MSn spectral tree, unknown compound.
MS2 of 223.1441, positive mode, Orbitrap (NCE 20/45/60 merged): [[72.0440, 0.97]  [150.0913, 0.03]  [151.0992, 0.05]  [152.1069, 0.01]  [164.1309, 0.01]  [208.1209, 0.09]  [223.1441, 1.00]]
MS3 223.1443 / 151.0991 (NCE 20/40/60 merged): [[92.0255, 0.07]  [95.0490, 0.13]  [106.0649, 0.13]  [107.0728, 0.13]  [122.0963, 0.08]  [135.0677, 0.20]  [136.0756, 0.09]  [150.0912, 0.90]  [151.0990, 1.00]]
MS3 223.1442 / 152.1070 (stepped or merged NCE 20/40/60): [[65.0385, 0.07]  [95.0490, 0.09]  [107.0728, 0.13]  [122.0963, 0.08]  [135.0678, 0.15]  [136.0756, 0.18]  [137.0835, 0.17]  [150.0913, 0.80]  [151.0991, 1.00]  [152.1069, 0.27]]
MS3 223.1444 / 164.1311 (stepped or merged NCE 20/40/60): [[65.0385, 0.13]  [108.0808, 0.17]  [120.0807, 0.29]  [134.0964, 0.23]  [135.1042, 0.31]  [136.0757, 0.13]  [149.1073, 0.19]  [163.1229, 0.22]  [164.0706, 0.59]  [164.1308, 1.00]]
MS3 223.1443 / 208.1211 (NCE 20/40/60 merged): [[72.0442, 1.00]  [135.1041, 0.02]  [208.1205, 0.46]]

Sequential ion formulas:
C12H19N2O2+, minus C3H6NO gives C9H13NO+
C12H19N2O2+, minus C3H5NO gives C9H14NO+
C12H19N2O2+, minus C2H3O2 gives C10H16N2+
C12H19N2O2+, minus CH3 gives C11H16N2O2+
adduct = [M]+
formula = C12H19N2O2+
name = Neostigmine
smiles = CN(C)C(=O)Oc1cccc([N+](C)(C)C)c1
